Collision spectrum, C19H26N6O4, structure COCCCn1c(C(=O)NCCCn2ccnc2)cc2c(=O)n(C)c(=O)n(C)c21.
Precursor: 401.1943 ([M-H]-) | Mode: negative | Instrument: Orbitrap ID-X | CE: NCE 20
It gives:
329.1371 100 C15H17N6O3-
369.1682 14 C18H21N6O3-
401.1947 12 C19H25N6O4-
178.0619 11 C8H8N3O2-
